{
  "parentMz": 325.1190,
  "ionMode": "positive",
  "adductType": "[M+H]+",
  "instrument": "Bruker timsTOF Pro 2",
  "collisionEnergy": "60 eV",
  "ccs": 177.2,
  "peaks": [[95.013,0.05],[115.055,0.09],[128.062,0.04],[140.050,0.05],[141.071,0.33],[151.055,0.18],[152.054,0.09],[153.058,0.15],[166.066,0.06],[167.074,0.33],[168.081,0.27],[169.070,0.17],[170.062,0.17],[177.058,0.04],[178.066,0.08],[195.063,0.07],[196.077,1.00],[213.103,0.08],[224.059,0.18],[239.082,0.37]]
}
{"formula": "C18H16N2O4", "smiles": "O=C(O)C1(C(=O)Nc2cccc(-c3ccc4c(c3)CCO4)n2)CC1"}
